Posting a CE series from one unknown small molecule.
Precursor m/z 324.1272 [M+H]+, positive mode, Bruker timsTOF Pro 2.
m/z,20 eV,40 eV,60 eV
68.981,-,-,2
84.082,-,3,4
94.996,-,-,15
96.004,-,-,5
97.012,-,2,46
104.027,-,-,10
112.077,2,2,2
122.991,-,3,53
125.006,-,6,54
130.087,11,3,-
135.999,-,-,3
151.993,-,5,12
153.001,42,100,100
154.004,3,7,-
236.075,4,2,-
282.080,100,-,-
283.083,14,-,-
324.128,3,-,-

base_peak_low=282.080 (C13H16NO4S+); base_peak_high=153.001 (C7H5O2S+)
1. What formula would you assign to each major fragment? 282.080 C13H16NO4S+; 153.001 C7H5O2S+; 151.993 C7H4O2S+; 130.087 C6H12NO2+; 125.006 C6H5OS+; 122.991 C6H3OS+; 104.027 C7H4O+; 97.012 C5H5S+
2. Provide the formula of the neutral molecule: C16H21NO4S
3. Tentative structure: CC(C)S(=O)c1ccc(C(=O)N2CCC(C)(C(=O)O)C2)cc1
